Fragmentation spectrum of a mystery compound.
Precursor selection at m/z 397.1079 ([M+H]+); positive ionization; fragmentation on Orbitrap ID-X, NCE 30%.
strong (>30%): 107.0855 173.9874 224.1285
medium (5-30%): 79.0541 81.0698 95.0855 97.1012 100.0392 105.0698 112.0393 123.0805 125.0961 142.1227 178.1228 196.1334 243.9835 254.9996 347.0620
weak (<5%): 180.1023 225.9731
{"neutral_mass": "396.1007", "fragments": "224.1285 C12H18NO3+, 173.9874 C7H6Cl2N+, 107.0855 C8H11+", "formula": "C19H22Cl2N2O3", "smiles": "O=C(C1CC(=O)N(c2cc(Cl)cc(Cl)c2)C1)N1CC(C2CCOCC2)C1"}
